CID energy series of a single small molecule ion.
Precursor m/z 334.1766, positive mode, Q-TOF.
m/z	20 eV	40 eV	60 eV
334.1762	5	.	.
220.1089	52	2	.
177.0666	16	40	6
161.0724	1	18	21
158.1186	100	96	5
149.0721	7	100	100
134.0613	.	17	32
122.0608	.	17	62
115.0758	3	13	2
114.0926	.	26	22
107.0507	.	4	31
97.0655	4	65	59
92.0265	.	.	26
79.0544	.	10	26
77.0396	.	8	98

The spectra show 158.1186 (C8H16NO2+) as the strongest signal at low energy, with 149.0721 (C8H9N2O+) taking its place at high energy.
Q: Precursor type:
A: [M+H]+
Q: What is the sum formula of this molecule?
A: C17H23N3O4
Q: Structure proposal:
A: COc1ccc(-c2noc(CN(C)C3(CO)CCOCC3)n2)cc1
Q: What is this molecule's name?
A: [4-({[3-(4-methoxyphenyl)-1,2,4-oxadiazol-5-yl]methyl}(methyl)amino)oxan-4-yl]methanol
